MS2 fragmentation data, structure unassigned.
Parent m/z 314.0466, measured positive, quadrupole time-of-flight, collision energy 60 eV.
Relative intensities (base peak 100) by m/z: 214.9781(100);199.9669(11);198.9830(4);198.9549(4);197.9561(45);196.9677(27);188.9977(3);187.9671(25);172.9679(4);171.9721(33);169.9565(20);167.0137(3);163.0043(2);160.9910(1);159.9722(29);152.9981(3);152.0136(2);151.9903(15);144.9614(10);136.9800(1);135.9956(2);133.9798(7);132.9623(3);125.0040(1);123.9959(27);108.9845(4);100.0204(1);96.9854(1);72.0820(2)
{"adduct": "[M+H]+", "neutral_mass": "313.0385", "formula": "C13H13Cl2N3O2", "groups": "amide, benzene ring, pyrimidine, aryl chloride", "smiles": "CC(C)NC(=O)Cn1cnc2c(Cl)cc(Cl)cc2c1=O"}
